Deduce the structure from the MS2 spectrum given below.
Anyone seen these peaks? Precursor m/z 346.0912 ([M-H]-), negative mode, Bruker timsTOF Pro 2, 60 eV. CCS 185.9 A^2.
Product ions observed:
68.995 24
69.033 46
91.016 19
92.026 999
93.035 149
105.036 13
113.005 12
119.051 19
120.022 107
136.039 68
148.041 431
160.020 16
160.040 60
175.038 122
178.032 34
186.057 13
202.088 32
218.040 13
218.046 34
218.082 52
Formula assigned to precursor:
C15H15F3NO5-
What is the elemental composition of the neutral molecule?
C15H16F3NO5
DBE:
7
Which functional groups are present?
carboxylic acid, amide, alcohol, benzene ring, piperidine, trifluoromethyl
Resolved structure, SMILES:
O=C(c1ccc(OCC(F)(F)F)cc1)N1CCC(O)(C(=O)O)CC1
Compound:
4-hydroxy-1-[4-(2,2,2-trifluoroethoxy)benzoyl]piperidine-4-carboxylic acid
